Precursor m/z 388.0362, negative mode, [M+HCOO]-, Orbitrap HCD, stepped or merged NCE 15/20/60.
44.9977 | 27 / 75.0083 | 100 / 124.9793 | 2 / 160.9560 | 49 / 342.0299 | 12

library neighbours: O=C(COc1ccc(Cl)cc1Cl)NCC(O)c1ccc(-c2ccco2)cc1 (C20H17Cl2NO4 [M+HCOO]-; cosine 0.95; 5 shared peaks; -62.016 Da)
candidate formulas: C9H12F2N3O7P (-0.3 ppm), C15H15Cl2NO4 (+0.5 ppm), C12H3F2N9O2 (+0.6 ppm), C11H7F6N3O3 (-3.4 ppm), C11H7F2N5O6 (+4.5 ppm); 56 CHNOPSFCl formulas within 5 ppm
formula: C15H15Cl2NO4
fragments: 342.0299 C15H14Cl2NO4-, 160.9560 C6H3Cl2O-
smiles: Cc1ccc(C(O)CNC(=O)COc2ccc(Cl)cc2Cl)o1
